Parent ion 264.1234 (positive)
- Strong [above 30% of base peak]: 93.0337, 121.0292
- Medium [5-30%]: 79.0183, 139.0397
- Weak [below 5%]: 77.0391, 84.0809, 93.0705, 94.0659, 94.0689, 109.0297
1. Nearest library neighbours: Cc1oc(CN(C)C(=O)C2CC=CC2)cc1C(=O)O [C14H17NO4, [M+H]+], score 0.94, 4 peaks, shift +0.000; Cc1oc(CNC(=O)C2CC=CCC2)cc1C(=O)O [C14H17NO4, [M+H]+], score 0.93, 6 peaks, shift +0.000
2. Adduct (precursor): [M+H]+
3. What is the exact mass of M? 263.1158
4. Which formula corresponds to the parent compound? C14H17NO4
5. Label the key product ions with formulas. 139.0397 C7H7O3+; 121.0292 C7H5O2+; 93.0337 C6H5O+; 84.0809 C5H10N+; 79.0183 C5H3O+
6. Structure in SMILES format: Cc1oc(CNC(=O)CC2C=CCC2)cc1C(=O)O
7. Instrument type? Bruker timsTOF Pro 2
8. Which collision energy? 60 eV
9. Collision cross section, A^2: 165.3
